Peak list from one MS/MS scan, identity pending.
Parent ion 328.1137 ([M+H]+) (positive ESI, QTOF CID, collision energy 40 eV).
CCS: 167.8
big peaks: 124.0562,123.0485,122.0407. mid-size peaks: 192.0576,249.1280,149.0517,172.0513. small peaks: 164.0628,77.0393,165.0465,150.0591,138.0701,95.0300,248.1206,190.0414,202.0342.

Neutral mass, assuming [M+H]+: 328.1137 - 1.0073 = 327.1064 Da.
Candidates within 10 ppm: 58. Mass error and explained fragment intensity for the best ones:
C11H19F2N3O4S 0.0 ppm, 100%
C14H18FN3O3S +3.5 ppm, 100%
C12H15F2N7S -4.1 ppm, 100%
Fragment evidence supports C14H18FN3O3S and C12H15F2N7S equally; accepted formula C14H18FN3O3S at +3.5 ppm with RDBE 7.
Key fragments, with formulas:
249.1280 C13H16FN3O+, loss of CH3O2S
192.0576 C9H7FN3O+, loss of C5H12O2S
164.0628 C8H7FN3+, loss of C6H12O3S
124.0562 C7H7FN+, loss of C7H12N2O3S
122.0407 C7H5FN+, loss of C7H14N2O3S
Substructure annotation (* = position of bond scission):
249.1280 *N(Cc1noc(C(C)(C)C)n1)c1ccccc1F
192.0576 *c1nc(CN(*)c2ccccc2F)no1
124.0562 *CN(*)c1ccccc1F
122.0407 *CN(*)c1ccccc1F
These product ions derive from CC(C)(C)c1nc(CN(c2ccccc2F)S(C)(=O)=O)no1, molecular formula C14H18FN3O3S.
